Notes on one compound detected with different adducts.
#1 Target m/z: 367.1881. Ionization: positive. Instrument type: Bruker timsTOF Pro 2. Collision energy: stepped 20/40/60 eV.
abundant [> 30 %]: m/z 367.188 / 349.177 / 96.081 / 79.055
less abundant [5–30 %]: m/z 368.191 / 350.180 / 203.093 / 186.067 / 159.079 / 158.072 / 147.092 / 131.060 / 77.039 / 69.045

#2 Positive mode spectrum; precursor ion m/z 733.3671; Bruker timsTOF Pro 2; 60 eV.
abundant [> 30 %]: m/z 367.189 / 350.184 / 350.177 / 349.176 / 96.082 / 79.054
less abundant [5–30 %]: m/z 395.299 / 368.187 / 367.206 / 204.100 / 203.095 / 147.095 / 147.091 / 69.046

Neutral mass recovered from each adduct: 366.1808 from 367.1881 as [M+H]+, 366.1799 from 733.3671 as [2M+H]+.
{"formula": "C19H22N6O2", "fragments": "from the [2M+H]+ precursor, 349.176 C19H21N6O+, 147.091 C9H11N2+, 96.082 C6H10N+, 79.054 C6H7+, 69.046 C3H5N2+", "smiles": "O=C(Cc1ccc(-n2cnnc2)cc1)NC1CC(Cn2cccn2)CC1O"}
